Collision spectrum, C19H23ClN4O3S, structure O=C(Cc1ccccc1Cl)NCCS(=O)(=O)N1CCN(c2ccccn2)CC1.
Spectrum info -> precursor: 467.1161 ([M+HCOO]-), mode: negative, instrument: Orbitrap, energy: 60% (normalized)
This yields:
<pre>
44.9977|100
64.9697|66
63.9619|25
125.0156|17
226.0646|11
120.0119|7
107.0610|3
</pre>
